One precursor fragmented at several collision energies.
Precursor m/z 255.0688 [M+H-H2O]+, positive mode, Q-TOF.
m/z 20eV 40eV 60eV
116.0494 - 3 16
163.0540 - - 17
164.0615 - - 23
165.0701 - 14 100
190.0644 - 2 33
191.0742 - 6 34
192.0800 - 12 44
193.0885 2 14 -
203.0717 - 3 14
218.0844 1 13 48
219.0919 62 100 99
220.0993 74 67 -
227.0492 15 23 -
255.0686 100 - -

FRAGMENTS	227.0492 C14H10ClN+, 220.0993 C15H12N2+, 219.0919 C15H11N2+, 218.0844 C15H10N2+, 203.0717 C15H9N+, 193.0885 C14H11N+, 192.0800 C14H10N+, 191.0742 C14H9N+
FORMULA	C15H13ClN2O
SMILES	N#Cc1ccccc1CNc1cc(CO)ccc1Cl
